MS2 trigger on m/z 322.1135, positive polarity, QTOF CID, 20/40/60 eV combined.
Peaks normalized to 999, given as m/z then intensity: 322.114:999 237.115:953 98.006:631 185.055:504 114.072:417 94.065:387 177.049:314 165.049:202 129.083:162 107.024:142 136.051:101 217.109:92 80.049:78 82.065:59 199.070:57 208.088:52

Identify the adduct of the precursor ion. [M+H]+. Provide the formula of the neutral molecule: C14H16FN5OS. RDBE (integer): 9. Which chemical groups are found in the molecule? amide; tertiary amine; pyrrolidine; thiazole. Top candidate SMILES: FC1CC(CNC(=O)c2ccnnc2)N(Cc2nccs2)C1. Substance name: N-{[(2S,4S)-4-fluoro-1-[(1,3-thiazol-2-yl)methyl]pyrrolidin-2-yl]methyl}pyridazine-4-carboxamide.
